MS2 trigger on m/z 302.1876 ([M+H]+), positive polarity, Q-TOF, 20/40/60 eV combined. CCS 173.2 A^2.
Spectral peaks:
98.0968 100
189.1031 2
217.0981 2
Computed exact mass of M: 301.1790. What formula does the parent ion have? C17H24N3O2+. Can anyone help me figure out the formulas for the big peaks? 98.0968 C6H12N+. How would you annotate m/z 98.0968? C6H12N+. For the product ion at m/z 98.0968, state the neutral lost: C11H12N2O2. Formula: C17H23N3O2. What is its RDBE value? 8. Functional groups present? tertiary amine, benzene ring. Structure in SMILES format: O(Cc1noc(CN(C)C2CCC2)n1)c1cc(C)cc(C)c1. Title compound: N-({3-[(3,5-dimethylphenoxy)methyl]-1,2,4-oxadiazol-5-yl}methyl)-N-methylcyclobutanamine.
